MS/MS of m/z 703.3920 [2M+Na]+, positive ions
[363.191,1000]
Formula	C18H24N6O
Fragments	363.191 C18H24N6NaO+
Instrument	Bruker timsTOF Pro 2
Collision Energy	20 eV
Ccs	269.6
